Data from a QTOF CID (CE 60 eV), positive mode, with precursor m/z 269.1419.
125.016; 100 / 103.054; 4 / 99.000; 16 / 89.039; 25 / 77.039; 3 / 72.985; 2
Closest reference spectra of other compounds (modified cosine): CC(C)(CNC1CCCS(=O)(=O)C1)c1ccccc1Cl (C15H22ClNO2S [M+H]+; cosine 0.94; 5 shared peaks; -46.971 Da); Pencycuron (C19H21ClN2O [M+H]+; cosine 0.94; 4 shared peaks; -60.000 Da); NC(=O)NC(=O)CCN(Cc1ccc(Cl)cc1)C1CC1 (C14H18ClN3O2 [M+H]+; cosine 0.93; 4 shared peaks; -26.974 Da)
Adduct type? [M+H]+
Exact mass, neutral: 268.1342
Formulas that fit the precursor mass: C14H21ClN2O (+1.4 ppm), C12H17FN4O2 (+4.0 ppm), C12H20N4OS (-4.3 ppm), C9H21FN4O2S (-8.6 ppm), C7H15F3N8 (-9.5 ppm); 17 CHNOPSFCl formulas within 10 ppm
Give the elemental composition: C14H21ClN2O
Q: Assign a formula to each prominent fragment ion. 125.016 C7H6Cl+; 89.039 C7H5+
Canonical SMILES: CC(N)C(=O)N(C)C(c1ccccc1Cl)C(C)C
What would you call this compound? (2R)-2-amino-N-[1-(2-chlorophenyl)-2-methylpropyl]-N-methylpropanamide
